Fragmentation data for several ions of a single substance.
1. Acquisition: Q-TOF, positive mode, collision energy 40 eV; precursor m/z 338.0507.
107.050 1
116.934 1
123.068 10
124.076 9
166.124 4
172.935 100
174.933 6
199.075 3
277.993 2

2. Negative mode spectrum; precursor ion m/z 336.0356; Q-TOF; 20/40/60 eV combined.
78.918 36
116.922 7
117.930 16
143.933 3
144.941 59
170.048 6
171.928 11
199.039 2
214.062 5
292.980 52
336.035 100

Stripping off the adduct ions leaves 337.0434 from 338.0507 as [M+H]+; 337.0429 from 336.0356 as [M-H]-.
{"formula": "C14H16BrN3O2", "fragments": "from the [M-H]- precursor, 292.980 C11H8BrN3O2-, 214.062 C11H8N3O2-, 171.928 C4HBrN2O-, 144.941 C3H2BrN2-, 78.918 Br-", "name": "4-bromo-N-[2-methyl-4-(propan-2-yloxy)phenyl]-1H-pyrazole-5-carboxamide", "smiles": "Cc1cc(OC(C)C)ccc1NC(=O)c1[nH]ncc1Br"}
